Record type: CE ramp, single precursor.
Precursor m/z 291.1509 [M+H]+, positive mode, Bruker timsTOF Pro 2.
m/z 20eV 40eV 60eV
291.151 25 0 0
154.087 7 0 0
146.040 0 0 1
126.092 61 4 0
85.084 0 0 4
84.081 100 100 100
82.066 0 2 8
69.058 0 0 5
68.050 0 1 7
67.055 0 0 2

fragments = 126.092 C7H12NO+; 84.081 C5H10N+
formula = C16H19FN2O2
smiles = CC(=O)N1CCC(C)(C(=O)N2CCc3c(F)cccc32)C1
